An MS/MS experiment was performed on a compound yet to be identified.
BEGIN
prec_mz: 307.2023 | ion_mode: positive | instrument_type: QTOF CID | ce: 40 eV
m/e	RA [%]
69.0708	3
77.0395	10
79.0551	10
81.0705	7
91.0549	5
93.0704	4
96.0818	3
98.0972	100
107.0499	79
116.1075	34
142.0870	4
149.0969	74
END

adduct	[M+H]+
formula	C17H26N2O3
smiles	N(Cc1cccc(OCCC)c1)C(=O)N1CCC(C(C)O)C1
